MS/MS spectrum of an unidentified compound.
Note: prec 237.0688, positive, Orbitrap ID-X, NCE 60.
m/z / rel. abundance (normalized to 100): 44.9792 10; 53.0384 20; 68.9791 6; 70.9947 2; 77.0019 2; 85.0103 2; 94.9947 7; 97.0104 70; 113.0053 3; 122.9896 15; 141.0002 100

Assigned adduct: [M+H]+. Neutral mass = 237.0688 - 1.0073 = 236.0615 Da.
With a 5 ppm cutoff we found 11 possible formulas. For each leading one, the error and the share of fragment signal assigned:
C11H12N2O2S -1.8 ppm, 100%
C6H13ClN6S +1.8 ppm, 58%
C13H13ClO2 +4.7 ppm, 9%
Record: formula C11H12N2O2S; mass accuracy -1.8 ppm; RDBE 7; chosen by fragment support.
Formulas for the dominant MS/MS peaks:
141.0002 C6H5O2S+, loss of C5H8N2
122.9896 C6H3OS+, loss of C5H10N2O
97.0104 C5H5S+, loss of C6H8N2O2
94.9947 C5H3S+, loss of C6H10N2O2
Note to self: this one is Cc1cc(C)n(Cc2csc(C(=O)O)c2)n1, C11H12N2O2S.
